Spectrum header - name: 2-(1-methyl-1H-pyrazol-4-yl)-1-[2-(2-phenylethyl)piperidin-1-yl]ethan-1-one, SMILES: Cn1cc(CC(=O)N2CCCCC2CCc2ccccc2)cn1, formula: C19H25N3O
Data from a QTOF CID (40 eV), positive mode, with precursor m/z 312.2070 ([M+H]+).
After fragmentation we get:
(95.061,100) (91.055,57) (123.056,47) (131.087,23) (190.159,21) (117.071,18) (312.208,6) (105.071,5) (140.083,3)
